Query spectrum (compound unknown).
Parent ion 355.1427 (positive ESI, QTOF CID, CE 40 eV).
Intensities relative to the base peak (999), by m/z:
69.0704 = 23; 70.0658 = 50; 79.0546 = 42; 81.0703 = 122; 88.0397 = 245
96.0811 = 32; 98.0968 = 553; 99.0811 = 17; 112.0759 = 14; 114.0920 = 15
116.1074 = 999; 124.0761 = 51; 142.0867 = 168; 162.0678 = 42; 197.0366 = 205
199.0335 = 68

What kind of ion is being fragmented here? [M+H]+. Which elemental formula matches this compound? C17H23ClN2O4. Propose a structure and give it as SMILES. O=C(NCCc1cc(Cl)c2c(c1)OCCO2)N1CCCC(CO)C1.
